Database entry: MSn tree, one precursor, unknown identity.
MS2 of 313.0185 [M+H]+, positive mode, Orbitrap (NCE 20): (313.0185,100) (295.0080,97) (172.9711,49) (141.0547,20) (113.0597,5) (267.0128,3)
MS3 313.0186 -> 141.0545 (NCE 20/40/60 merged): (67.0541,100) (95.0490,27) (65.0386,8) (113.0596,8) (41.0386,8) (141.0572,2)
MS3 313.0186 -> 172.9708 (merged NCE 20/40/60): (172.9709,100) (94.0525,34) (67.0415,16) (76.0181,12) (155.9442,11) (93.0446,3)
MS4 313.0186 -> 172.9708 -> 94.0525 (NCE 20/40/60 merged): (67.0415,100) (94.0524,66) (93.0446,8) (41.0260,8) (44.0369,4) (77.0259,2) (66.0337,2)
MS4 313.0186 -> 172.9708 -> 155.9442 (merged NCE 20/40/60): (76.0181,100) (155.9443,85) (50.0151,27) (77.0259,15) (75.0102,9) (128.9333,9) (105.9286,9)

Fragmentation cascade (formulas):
C12H14BrN2O3+ -(C5H5BrN2)-> C7H9O3+
C12H14BrN2O3+ -(C7H8O3)-> C5H6BrN2+ -(Br)-> C5H6N2+
C12H14BrN2O3+ -(C7H8O3)-> C5H6BrN2+ -(H3N)-> C5H3BrN+
Give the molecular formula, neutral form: C12H13BrN2O3. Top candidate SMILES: O=C(Nc1ccc(Br)cn1)C1CCC(C(=O)O)C1.
